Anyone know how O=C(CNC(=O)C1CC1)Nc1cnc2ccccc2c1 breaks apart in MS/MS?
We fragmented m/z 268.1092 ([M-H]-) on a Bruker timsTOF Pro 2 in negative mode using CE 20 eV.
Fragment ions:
268.109 70; 143.061 100; 124.041 26
Collision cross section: 168.3
